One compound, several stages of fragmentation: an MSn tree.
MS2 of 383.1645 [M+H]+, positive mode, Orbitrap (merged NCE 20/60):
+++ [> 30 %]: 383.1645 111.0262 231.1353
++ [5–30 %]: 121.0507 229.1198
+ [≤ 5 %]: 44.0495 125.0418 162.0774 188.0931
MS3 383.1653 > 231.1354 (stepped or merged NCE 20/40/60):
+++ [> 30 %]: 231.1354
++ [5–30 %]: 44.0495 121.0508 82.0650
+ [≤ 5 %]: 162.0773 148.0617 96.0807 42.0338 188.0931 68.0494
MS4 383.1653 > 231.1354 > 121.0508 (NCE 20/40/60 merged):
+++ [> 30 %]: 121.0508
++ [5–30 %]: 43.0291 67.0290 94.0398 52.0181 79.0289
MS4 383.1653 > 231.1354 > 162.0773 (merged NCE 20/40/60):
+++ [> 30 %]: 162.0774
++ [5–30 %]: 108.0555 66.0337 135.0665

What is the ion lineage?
C19H23N6OS+ -(C8H8OS)-> C11H15N6+ -(C6H10N2)-> C5H5N4+
C19H23N6OS+ -(C8H8OS)-> C11H15N6+ -(C4H7N)-> C7H8N5+
{"formula": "C19H22N6OS", "smiles": "Cc1ccsc1CCC(=O)N1CC2CN(c3ccc4nncn4n3)CC2C1"}
